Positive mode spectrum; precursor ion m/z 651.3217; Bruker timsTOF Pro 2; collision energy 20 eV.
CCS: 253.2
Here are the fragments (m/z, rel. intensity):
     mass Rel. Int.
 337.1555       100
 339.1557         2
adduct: [2M+Na]+
neutral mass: 314.1664
formula: C15H26N2O3S
